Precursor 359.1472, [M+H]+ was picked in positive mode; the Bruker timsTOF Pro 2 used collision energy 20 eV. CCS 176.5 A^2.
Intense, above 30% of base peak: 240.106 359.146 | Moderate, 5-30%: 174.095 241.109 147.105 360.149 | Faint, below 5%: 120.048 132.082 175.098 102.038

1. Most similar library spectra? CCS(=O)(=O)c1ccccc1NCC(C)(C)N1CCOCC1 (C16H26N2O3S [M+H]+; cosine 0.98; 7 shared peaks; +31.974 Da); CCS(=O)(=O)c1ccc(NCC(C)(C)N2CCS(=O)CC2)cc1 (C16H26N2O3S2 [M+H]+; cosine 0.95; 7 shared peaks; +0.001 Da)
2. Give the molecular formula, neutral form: C16H26N2O3S2
3. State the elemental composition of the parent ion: C16H27N2O3S2+
4. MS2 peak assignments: 240.106 C12H18NO2S+, 174.095 C8H16NOS+, 147.105 C10H13N+, 120.048 C4H10NOS+
5. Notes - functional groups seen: sulfone; tertiary amine; aniline nitrogen; benzene ring
6. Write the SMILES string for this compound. O=S(=O)(CC)c1ccccc1NCC(C)(C)N1CCS(=O)CC1
